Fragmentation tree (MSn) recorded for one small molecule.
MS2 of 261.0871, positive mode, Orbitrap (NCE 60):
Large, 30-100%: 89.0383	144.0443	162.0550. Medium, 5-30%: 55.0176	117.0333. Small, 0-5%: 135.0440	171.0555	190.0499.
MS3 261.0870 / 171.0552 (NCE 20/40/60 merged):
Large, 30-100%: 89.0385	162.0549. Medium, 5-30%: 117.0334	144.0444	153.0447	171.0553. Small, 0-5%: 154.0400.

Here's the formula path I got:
C13H13N2O4+, minus C3H6O3 gives C10H7N2O+
Q: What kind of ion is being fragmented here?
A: [M+H]+
Q: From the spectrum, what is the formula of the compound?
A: C13H12N2O4
Q: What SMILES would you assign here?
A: C(CC(=O)O)NC(=O)c1cc2ccccc2c(=O)[nH]1
Q: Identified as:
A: 3-[(1-oxo-1,2-dihydroisoquinolin-3-yl)formamido]propanoic acid
